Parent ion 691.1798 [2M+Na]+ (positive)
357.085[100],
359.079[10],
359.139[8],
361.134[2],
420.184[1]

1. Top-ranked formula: C17H16F2N2OS
2. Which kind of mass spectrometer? Bruker timsTOF Pro 2
3. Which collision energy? 20/40/60 eV combined
4. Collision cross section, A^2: 267.3
